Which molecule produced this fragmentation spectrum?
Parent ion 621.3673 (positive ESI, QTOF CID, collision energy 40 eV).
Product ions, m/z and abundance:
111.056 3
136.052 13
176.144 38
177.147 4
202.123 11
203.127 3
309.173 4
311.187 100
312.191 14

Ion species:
[2M+H]+
Formula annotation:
C18H22N4O
Proposed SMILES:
Cc1ccccc1C1CCN(C(=O)Nc2ccnnc2C)CC1
